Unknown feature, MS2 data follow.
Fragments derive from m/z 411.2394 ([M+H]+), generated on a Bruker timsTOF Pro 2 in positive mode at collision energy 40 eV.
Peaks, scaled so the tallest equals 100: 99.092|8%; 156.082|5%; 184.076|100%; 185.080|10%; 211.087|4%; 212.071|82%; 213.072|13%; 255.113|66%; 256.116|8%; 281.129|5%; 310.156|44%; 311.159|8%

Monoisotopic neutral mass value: 410.2318. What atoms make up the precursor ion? C23H31N4O3+. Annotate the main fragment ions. 255.113 C15H15N2O2+, 212.071 C13H10NO2+, 184.076 C12H10NO+. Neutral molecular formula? C23H30N4O3. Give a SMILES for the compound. c1(C(=O)N2CCN(CC(=O)NC(C)CC)CC2)nc(-c2ccccc2)oc1C1CC1. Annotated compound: N-(butan-2-yl)-2-[4-(5-cyclopropyl-2-phenyl-1,3-oxazole-4-carbonyl)piperazin-1-yl]acetamide.
